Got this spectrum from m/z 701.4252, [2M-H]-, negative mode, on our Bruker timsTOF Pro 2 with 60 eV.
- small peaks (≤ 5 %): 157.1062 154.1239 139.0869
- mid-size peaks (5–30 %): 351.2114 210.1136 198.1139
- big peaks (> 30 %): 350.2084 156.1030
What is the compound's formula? C18H29N3O4
Product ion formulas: 350.2084 C18H28N3O4-; 210.1136 C11H16NO3-; 198.1139 C10H16NO3-; 156.1030 C8H14NO2-; 154.1239 C9H16NO-
Which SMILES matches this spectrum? CC(C)(C)c1noc(CCCC(=O)N2CCCC(CCC(=O)O)C2)n1
